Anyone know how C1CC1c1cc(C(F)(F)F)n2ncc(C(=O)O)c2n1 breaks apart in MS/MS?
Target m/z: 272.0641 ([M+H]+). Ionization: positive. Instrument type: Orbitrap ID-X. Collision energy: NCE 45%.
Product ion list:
Moderate: 254.053 [C11H7F3N3O+], 179.041, 207.036, 157.063 [C9H7N3+], 185.058. Intense: 272.064 [C11H9F3N3O2+], 206.052 [C10H6F2N3+], 199.047.
